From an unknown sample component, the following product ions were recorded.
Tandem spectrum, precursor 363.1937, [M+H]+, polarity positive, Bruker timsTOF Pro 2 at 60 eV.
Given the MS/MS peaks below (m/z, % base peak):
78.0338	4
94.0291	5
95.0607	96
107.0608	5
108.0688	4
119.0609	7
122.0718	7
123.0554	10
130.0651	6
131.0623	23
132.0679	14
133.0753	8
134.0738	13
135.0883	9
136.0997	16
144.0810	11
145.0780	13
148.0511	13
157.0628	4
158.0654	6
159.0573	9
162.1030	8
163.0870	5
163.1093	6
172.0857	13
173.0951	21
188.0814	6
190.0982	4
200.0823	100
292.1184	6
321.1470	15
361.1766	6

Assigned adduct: [M+H]+. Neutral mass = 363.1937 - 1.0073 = 362.1864 Da.
formula_candidates=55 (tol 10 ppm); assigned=C20H22N6O; error=+2.5 ppm; rdbe=13
Identify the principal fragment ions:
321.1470 C17H17N6O+, loss of C3H6
200.0823 C11H10N3O+, loss of C9H13N3
172.0857 C10H10N3+, loss of C10H13N3O
136.0997 C8H12N2+, loss of C12H11N4O
132.0679 C8H8N2+, loss of C12H15N4O
131.0623 C8H7N2+, loss of C12H16N4O
95.0607 C5H7N2+, loss of C15H16N4O
These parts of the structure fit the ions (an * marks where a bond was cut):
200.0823 *C(=O)c1ccc(-n2nc(C)cc2C)nc1
172.0857 *c1ccc(-n2nc(C)cc2C)nc1
95.0607 *n1nc(C)cc1C
Hit: 6-(3,5-dimethyl-1H-pyrazol-1-yl)-N-[6-(pyrrolidin-1-yl)pyridin-3-yl]pyridine-3-carboxamide, C20H22N6O, Cc1cc(C)n(-c2ccc(C(=O)Nc3ccc(N4CCCC4)nc3)cn2)n1
